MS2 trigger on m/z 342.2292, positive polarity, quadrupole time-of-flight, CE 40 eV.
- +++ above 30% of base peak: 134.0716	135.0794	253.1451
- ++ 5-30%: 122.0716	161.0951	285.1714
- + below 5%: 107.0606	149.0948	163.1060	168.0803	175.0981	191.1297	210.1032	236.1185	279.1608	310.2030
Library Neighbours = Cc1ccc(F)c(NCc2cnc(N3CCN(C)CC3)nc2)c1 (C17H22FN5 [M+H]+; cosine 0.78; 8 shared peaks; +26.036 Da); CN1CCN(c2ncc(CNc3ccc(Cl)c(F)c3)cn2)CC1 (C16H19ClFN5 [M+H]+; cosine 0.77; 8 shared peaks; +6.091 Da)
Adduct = [M+H]+
Formula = C19H27N5O
Groups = methoxy, tertiary amine, aniline nitrogen, benzene ring, piperazine, pyrimidine
Smiles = COC(C)c1cccc(NCc2cnc(N3CCN(C)CC3)nc2)c1
